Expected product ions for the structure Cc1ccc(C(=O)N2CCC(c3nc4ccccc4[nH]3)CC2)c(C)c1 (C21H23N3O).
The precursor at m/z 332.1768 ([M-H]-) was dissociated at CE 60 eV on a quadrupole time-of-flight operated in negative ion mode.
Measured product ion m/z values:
156.070	999
183.093	717
171.093	561
143.061	310
181.079	237
200.120	199
117.045	193
154.052	163
169.078	112
155.061	101
180.070	40
170.073	37
174.092	27
332.179	27
148.079	21
